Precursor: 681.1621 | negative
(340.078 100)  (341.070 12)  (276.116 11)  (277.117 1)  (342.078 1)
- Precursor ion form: [2M-H]-
- exact_mass_neutral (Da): 341.0846
- What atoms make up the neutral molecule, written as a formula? C14H16FN3O4S
- Which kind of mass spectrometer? Bruker timsTOF Pro 2
- CE: 20/40/60 eV combined
- CCS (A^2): 246.3
